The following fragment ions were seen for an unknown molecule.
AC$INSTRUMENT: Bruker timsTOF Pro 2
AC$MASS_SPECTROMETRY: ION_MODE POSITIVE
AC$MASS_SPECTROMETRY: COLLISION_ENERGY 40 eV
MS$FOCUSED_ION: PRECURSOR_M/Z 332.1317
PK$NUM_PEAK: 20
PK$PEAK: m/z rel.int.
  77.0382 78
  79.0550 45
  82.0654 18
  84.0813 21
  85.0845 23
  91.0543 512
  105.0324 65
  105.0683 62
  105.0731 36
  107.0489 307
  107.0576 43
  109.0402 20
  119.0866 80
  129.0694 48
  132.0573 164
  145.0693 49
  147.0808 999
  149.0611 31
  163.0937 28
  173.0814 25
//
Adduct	[M+H]+
Diagnostic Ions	91.0543 = benzyl/tropylium, 77.0382 = phenyl
Formula	C18H21NO3S
Rdbe	9
Smiles	Cc1ccc(S(=O)(=O)NCC2CCOc3ccccc32)cc1C
